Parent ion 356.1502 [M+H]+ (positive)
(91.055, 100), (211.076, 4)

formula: C20H21NO5
fragments: 211.076 C14H11O2+; 91.055 C7H7+
smiles: O=C(O)CC1COCCN1C(=O)c1ccc(OCc2ccccc2)cc1
name: 2-{4-[4-(benzyloxy)benzoyl]morpholin-3-yl}acetic acid
instrument: Bruker timsTOF Pro 2
collision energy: 40 eV
ccs: 189.6
